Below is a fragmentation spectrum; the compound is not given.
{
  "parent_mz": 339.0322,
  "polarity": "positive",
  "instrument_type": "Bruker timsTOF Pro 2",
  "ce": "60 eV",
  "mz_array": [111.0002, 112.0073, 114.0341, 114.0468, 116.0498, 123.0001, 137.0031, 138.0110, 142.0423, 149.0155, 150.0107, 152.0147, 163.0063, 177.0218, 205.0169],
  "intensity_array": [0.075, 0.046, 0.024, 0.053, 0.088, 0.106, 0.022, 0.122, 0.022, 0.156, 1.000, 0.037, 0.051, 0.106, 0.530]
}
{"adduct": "[M+H]+", "formula": "C13H11ClN4O3S", "smiles": "CS(=O)(=O)Cc1noc(-c2cc(-c3ccc(Cl)cc3)n[nH]2)n1", "name": "5-[3-(4-chlorophenyl)-1H-pyrazol-5-yl]-3-(methanesulfonylmethyl)-1,2,4-oxadiazole"}
